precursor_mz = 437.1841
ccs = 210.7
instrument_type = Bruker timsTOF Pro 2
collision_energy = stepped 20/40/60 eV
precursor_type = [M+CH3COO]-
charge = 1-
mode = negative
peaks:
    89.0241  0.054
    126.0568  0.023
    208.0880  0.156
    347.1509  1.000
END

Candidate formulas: C14H22N10OS (+1.0 ppm), C21H22N4O3 (+2.8 ppm), C19H21F3N4O (+9.3 ppm); 85 CHNOPSFCl formulas within 10 ppm. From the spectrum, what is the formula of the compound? C21H22N4O3. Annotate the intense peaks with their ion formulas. 347.1509 C20H19N4O2-. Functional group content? amide; benzene ring. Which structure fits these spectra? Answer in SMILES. CCOc1ccc2c(c1)C(NC(=O)c1cn(-c3cccc(C)c3)nn1)CCO2.
